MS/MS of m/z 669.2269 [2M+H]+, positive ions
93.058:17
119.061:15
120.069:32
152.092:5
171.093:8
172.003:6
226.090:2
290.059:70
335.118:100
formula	C15H18N4O3S
precursor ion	C30H37N8O6S2+
fragments	335.118 C15H19N4O3S+; 290.059 C13H12N3O3S+; 120.069 C7H8N2+
smiles	CN(C)C(=O)c1cc(S(=O)(=O)N2CCc3ccncc32)cn1C
name	N,N,1-trimethyl-4-{1H,2H,3H-pyrrolo[2,3-c]pyridine-1-sulfonyl}-1H-pyrrole-2-carboxamide
instrument	Bruker timsTOF Pro 2
collision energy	60 eV
ccs	240.4
